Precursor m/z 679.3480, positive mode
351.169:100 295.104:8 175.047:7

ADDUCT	[2M+Na]+
FORMULA	C19H24N2O3
RDBE	9
SMILES	CCC(C)Oc1cc(C)ccc1CNC(=O)c1c[nH]c(C)cc1=O
INSTRUMENT	Bruker timsTOF Pro 2
COLLISION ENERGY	stepped 20/40/60 eV
CCS	246.6
